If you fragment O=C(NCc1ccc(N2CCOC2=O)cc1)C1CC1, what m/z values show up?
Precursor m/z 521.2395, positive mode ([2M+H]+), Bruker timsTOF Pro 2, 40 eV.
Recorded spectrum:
98.062  41, 132.083  132, 164.072  166, 176.070  1000
